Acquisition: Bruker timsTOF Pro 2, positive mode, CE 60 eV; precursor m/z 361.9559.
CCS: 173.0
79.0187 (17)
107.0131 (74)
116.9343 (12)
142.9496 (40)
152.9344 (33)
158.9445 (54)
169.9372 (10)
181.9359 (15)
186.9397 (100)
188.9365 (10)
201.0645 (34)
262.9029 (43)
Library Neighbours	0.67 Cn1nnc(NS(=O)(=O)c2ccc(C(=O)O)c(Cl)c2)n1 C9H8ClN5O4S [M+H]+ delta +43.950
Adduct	[M+H]+
Formula	C9H8BrN5O4S
Smiles	Cn1nnc(NS(=O)(=O)c2ccc(Br)c(C(=O)O)c2)n1
